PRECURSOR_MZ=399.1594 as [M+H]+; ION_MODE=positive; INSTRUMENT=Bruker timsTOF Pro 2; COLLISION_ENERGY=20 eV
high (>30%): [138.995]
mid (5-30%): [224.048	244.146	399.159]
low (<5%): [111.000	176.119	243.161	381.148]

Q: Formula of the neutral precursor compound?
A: C21H23ClN4O2
Q: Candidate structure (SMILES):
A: Cc1cc(NC(=O)CCCNC(=O)c2ccc(Cl)cc2)c(C#N)cc1N(C)C
